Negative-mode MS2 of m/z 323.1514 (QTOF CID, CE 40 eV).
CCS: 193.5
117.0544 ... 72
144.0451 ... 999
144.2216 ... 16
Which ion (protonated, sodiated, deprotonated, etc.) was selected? [M-H]-. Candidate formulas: C18H20N4O2 (+0.2 ppm), C13H21ClN8 (+2.8 ppm), C12H25ClN4O4 (+6.9 ppm), C10H25ClN8S (-7.6 ppm); 32 CHNOPSFCl formulas within 10 ppm. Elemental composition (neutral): C18H20N4O2. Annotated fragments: 144.0451 C9H6NO-. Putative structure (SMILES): Cc1cc(C)n(CCCNC(=O)c2cc3ccccc3c(=O)[nH]2)n1. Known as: N-[3-(3,5-dimethyl-1H-pyrazol-1-yl)propyl]-1-oxo-1,2-dihydroisoquinoline-3-carboxamide.
